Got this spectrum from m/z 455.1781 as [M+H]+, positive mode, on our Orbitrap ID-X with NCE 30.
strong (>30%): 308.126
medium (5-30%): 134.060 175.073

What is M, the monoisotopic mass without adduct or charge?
454.1713
What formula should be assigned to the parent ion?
C20H23N8O5+
Peak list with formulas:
308.126 C15H14N7O+, 175.073 C7H7N6+, 134.060 C8H8NO+
Single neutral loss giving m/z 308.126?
C5H9NO4
Identify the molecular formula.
C20H22N8O5
Identified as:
methotrexate
Identify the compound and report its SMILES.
CN(Cc1cnc2nc(N)nc(N)c2n1)c1ccc(C(=O)NC(CCC(=O)O)C(=O)O)cc1
